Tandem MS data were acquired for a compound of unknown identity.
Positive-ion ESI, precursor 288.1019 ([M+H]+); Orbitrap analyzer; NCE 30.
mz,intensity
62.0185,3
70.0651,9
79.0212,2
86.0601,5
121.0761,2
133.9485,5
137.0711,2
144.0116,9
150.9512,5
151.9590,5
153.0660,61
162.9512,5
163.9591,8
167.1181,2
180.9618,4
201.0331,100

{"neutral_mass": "287.0940", "precursor_ion": "C11H18N3O4S+", "fragments": "201.0331 C7H9N2O3S+, 144.0116 C5H6NO2S+, 86.0601 C4H8NO+, 70.0651 C4H8N+", "formula": "C11H17N3O4S", "rdbe": "5", "groups": "amide, alcohol, sulfonamide", "smiles": "CNC(=O)c1cc(S(=O)(=O)N2CC(CO)C2)cn1C"}
